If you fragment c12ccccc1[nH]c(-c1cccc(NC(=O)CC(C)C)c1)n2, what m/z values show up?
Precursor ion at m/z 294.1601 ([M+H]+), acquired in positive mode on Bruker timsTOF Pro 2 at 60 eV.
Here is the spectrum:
92.050 58
181.077 43
182.085 100
192.069 22
193.077 44
209.096 23
210.104 75
222.103 20
CCS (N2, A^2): 178.8
